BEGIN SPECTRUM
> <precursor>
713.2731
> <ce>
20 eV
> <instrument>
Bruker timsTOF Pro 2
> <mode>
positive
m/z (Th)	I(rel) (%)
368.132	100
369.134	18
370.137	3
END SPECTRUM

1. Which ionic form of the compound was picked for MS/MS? [2M+Na]+
2. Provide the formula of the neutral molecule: C14H18F3N5O2
